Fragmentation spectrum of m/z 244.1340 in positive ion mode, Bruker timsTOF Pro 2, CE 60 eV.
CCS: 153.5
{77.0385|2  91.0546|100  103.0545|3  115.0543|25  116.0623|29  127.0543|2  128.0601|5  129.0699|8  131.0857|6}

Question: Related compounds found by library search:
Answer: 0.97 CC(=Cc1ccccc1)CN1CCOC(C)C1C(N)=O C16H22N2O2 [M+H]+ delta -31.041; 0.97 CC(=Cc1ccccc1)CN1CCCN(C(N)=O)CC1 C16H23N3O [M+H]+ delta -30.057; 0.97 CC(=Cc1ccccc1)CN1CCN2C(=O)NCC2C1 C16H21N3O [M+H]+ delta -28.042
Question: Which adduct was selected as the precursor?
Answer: [M+H-CH3OH]+
Question: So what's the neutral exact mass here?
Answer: 275.1521
Question: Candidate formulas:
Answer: C13H22FNO4 (-1.3 ppm), C16H21NO3 (+2.9 ppm), C14H23F2NS (+3.7 ppm), C10H22N5O2P (+6.6 ppm), C9H18FN7O2 (+8.5 ppm); 10 CHNOPSFCl formulas within 10 ppm
Question: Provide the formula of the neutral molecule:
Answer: C16H21NO3
Question: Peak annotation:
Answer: 131.0857 C10H11+, 129.0699 C10H9+, 116.0623 C9H8+, 115.0543 C9H7+, 103.0545 C8H7+, 91.0546 C7H7+
Question: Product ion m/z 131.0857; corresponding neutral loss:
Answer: C5H7NO2
Question: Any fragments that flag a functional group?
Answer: 77.0385 = phenyl
Question: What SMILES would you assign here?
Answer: COC(=O)CC(C)NC(=O)C1(c2ccccc2C)CC1
